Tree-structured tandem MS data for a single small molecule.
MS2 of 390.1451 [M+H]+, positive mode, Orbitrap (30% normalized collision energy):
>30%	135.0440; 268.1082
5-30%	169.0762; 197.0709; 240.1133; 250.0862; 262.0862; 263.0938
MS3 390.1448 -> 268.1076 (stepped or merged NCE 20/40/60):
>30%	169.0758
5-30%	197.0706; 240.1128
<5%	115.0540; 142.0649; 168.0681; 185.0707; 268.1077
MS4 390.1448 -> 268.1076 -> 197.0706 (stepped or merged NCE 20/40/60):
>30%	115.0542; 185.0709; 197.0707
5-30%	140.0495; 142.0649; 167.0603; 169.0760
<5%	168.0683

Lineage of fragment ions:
C22H20N3O4+ -(C7H6O2)-> C15H14N3O2+ -(C3H5NO)-> C12H9N2O+
formula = C22H19N3O4
name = Tadalafil
smiles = CN1CC(=O)N2C(Cc3c([nH]c4ccccc34)C2c2ccc3c(c2)OCO3)C1=O
